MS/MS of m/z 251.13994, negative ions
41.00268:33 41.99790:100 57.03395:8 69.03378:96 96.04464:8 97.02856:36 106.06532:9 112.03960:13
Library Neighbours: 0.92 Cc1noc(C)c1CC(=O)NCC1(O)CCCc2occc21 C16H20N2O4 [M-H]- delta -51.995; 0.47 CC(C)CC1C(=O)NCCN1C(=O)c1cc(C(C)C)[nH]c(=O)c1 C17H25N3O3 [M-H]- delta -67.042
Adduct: [M-H]-
Formula: C13H20N2O3
Precursor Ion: C13H19N2O3-
Smiles: Cc1noc(C)c1CC(=O)NC1(CO)CCCC1
Instrument: Orbitrap ID-X
Collision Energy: NCE 60%
